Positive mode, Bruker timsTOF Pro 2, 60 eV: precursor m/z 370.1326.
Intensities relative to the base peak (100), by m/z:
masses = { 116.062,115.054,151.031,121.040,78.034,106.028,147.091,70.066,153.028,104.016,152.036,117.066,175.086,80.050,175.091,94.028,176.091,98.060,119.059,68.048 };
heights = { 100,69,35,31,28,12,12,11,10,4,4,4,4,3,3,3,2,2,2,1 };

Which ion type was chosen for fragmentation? [M+H]+
Deduce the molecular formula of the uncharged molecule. C20H20ClN3O2
Deduced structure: c1(C(=O)NC2CCc3c(Cl)cccc32)cccc(C(=O)N2CCCC2)n1
